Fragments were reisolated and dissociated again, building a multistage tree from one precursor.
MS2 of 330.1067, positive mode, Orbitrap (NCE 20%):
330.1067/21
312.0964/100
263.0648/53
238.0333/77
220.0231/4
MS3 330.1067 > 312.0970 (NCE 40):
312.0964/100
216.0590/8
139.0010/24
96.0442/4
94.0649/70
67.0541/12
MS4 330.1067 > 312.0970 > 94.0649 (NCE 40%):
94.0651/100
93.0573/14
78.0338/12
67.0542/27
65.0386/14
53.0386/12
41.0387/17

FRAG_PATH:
C17H17FN3OS+ -(H2O)-> C17H15FN3S+ -(C11H7FN2S)-> C6H8N+
ADDUCT: [M+H]+
FORMULA: C17H16FN3OS
SMILES: Cc1nc(C(=O)NCCn2cccc2)c(-c2ccc(F)cc2)s1
NAME: 5-(4-fluorophenyl)-2-methyl-N-[2-(1H-pyrrol-1-yl)ethyl]-1,3-thiazole-4-carboxamide
